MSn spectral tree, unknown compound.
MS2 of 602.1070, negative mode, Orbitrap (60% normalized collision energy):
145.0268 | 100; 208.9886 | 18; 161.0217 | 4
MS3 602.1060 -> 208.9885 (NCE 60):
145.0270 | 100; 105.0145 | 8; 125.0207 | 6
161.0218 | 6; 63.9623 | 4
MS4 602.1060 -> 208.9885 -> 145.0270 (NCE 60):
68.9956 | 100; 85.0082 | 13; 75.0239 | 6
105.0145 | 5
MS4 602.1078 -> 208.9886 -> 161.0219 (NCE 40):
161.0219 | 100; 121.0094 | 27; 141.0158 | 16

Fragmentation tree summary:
C27H22F6NO6S- -(C20H18F3NO4)-> C7H4F3O2S- -(O2S)-> C7H4F3-
C27H22F6NO6S- -(C20H18F3NO4)-> C7H4F3O2S- -(OS)-> C7H4F3O-
Ionization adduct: [M-H]-. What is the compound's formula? C27H23F6NO6S. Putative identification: Cintirorgon. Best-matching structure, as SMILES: FC(F)Oc1cc(F)cc(-c2ccc3c(c2)N(S(=O)(=O)c2cccc(C(F)(F)F)c2)CC(CC(C)(C)C(=O)O)O3)c1.
